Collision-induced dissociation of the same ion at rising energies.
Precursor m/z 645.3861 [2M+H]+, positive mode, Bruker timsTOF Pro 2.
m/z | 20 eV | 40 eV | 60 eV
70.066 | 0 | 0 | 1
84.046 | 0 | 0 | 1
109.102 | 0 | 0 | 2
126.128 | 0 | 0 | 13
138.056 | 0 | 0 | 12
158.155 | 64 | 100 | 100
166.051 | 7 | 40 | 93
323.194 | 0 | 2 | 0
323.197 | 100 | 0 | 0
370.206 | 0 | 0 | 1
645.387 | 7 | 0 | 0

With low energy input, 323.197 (C17H27N2O4+) is the prominent product ion; with high energy input, 158.155 (C9H20NO+) is.
Product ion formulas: 323.197 C17H27N2O4+; 166.051 C8H8NO3+; 158.155 C9H20NO+; 138.056 C7H8NO2+; 126.128 C8H16N+. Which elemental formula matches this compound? C17H26N2O4. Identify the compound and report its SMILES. COCCC1CCCCN(C(=O)Cn2c(C)cc(O)cc2=O)C1.
